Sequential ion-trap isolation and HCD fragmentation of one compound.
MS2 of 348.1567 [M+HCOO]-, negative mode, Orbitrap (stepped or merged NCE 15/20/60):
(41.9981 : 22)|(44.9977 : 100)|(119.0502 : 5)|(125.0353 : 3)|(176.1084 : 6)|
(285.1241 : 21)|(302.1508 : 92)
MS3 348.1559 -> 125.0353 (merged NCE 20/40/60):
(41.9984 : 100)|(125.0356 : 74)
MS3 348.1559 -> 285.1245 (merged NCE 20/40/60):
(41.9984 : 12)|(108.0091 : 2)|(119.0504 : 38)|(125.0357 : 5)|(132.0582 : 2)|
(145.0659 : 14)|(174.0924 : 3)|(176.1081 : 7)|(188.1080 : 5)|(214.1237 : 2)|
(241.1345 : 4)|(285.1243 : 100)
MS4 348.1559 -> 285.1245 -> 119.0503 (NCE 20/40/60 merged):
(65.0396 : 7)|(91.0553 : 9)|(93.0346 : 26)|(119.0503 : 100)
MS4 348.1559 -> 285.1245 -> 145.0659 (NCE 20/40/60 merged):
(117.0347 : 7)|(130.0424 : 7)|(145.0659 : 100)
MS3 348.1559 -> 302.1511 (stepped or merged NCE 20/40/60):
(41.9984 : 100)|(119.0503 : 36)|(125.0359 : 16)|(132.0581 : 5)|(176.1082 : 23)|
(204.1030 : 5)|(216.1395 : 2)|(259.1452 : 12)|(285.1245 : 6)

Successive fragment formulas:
C17H22N3O5- -(C12H17NO3)-> C5H5N2O2-
C17H22N3O5- -(CH5NO2)-> C16H17N2O3- -(C8H10N2O2)-> C8H7O-
C17H22N3O5- -(CH5NO2)-> C16H17N2O3- -(C6H8N2O2)-> C10H9O-
C17H22N3O5- -(CH2O2)-> C16H20N3O3-
{"formula": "C16H21N3O3", "smiles": "NC(=O)NC1(C(=O)N2CCC(c3ccc(O)cc3)CC2)CC1"}
